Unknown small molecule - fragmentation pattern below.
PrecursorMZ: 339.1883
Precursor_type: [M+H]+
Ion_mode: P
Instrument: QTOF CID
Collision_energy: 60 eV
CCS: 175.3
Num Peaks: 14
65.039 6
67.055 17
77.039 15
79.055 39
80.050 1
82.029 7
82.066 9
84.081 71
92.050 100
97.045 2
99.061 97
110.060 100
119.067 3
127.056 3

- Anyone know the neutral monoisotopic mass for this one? 338.1806
- Assign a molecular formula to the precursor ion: C18H25F2N2O2+
- Single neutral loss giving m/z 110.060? C12H17F2NO
- Diagnostic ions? 84.081 = tetrahydropyridinium (piperidine type)
- what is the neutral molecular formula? C18H24F2N2O2
- Which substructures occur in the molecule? amide, pyridine, piperidine
- SMILES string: Cc1ccnc(OC2CCN(C(=O)C3CCCCC3(F)F)CC2)c1
